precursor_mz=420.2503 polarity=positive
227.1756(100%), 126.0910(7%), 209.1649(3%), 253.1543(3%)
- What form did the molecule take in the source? [M+H]+
- Mass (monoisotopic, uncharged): 419.2420
- Candidate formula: C22H33N3O5
- Key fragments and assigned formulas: 253.1543 C13H21N2O3+; 227.1756 C12H23N2O2+; 209.1649 C12H21N2O+; 126.0910 C7H12NO+
- Which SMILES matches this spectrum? CCOC(=O)c1c(C)[nH]c(C(=O)N2CCC(CC(=O)NCC3CCCO3)CC2)c1C
- MS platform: Orbitrap ID-X
- CE: NCE 20
